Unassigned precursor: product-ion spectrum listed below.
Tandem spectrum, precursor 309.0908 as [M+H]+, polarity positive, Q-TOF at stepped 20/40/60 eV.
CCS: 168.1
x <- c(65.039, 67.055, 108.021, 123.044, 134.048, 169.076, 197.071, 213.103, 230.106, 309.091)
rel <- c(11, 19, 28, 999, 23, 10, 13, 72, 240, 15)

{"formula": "C14H16N2O4S", "groups": "amide, aniline nitrogen, sulfonamide, benzene ring, furan", "smiles": "CCc1ccc(C(=O)Nc2ccccc2NS(C)(=O)=O)o1", "name": "5-ethyl-N-(2-methanesulfonamidophenyl)furan-2-carboxamide"}
